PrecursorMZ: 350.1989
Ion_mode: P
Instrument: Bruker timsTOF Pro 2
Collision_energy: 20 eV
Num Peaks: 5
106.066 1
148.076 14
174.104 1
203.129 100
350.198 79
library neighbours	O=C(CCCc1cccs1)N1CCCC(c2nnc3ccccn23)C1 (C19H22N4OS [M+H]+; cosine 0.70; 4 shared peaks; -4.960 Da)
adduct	[M+H]+
candidate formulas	C19H28ClN3O (-1.3 ppm), C17H32FNOS2 (+2.0 ppm), C20H23N5O (+3.9 ppm), C12H27N7O3S (+5.8 ppm), C19H27NO5 (+7.7 ppm); 27 CHNOPSFCl formulas within 10 ppm
formula	C20H23N5O
smiles	CC(=O)Nc1ccccc1CN1CCCC(c2nnc3ccccn23)C1
